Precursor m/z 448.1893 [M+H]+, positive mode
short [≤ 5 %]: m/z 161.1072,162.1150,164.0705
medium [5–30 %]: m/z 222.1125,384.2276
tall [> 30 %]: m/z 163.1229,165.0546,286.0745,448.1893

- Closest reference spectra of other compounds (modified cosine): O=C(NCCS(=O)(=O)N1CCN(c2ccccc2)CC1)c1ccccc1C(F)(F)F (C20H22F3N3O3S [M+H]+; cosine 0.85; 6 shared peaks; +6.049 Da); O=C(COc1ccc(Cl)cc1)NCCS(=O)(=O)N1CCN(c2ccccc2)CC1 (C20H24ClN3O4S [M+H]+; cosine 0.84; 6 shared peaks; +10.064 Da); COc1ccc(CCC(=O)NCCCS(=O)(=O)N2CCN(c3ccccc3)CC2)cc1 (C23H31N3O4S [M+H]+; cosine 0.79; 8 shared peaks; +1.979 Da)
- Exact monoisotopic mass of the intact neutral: 447.1828
- Possible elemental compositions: C20H26ClF4N5 (+1.6 ppm), C22H29N3O5S (-1.7 ppm), C20H23F2N7O3 (-2.3 ppm), C28H24F3NO (+2.3 ppm); 88 CHNOPSFCl formulas within 5 ppm
- Based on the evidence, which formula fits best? C22H29N3O5S
- Give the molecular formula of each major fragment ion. 286.0745 C12H16NO5S+; 222.1125 C12H16NO3+; 165.0546 C9H9O3+; 164.0705 C9H10NO2+; 163.1229 C10H15N2+; 162.1150 C10H14N2+; 161.1072 C10H13N2+
- What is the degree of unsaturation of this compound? 10
- Proposed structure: COc1cc(OC)cc(C(=O)NCCCS(=O)(=O)N2CCN(c3ccccc3)CC2)c1
- Instrument: Orbitrap ID-X
- CE: NCE 20%
